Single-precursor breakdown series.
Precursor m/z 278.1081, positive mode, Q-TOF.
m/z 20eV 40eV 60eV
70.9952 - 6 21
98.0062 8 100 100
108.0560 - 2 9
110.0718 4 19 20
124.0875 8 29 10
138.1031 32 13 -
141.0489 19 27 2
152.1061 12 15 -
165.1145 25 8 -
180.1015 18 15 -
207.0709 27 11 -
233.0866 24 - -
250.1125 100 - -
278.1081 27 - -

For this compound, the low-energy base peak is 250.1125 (C11H16N5S+) and the high-energy base peak is 98.0062 (C4H4NS+).
Which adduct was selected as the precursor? [M+H]+
Which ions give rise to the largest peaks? 250.1125 C11H16N5S+, 233.0866 C11H13N4S+, 180.1015 C8H12N4O+, 165.1145 C8H13N4+, 141.0489 C6H9N2S+, 138.1031 C7H12N3+, 124.0875 C6H10N3+, 110.0718 C5H8N3+
Best-fit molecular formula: C12H15N5OS
Any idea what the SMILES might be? Cn1cc(N2CCN(Cc3cscn3)CC2=O)cn1
